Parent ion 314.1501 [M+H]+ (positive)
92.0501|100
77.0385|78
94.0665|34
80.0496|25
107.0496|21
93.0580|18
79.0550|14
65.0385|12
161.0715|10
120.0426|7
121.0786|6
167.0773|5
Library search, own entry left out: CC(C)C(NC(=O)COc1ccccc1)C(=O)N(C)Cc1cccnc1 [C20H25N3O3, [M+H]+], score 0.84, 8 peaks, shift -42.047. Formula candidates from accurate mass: C17H19N3O3 (+0.6 ppm), C12H28ClN3S2 (+4.8 ppm), C10H24FN5OS2 (+7.0 ppm); 36 CHNOPSFCl formulas within 10 ppm. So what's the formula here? C17H19N3O3. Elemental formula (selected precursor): C17H20N3O3+. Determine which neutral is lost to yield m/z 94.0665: C11H12N2O3. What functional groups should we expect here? amide; benzene ring; pyridine. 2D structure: CN(Cc1cccnc1)C(=O)CNC(=O)COc1ccccc1. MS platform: Bruker timsTOF Pro 2. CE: 60 eV. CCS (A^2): 163.3.
